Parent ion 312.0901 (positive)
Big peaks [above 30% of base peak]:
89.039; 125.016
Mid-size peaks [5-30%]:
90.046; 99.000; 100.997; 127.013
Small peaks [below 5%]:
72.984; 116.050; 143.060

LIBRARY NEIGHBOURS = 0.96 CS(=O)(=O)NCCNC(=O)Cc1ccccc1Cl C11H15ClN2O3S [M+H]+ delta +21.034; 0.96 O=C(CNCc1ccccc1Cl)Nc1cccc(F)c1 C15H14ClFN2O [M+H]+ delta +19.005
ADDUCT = [M+H]+
FORMULA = C17H14ClN3O
FRAGMENTS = 125.016 C7H6Cl+; 90.046 C7H6+; 89.039 C7H5+
DIAGNOSTIC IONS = 125.016 = chlorobenzyl
NAME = N-[(4-chlorophenyl)methyl]-3-(1H-pyrazol-1-yl)benzamide
SMILES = O=C(NCc1ccc(Cl)cc1)c1cccc(-n2cccn2)c1
INSTRUMENT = Bruker timsTOF Pro 2
COLLISION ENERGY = 60 eV
CCS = 182.5
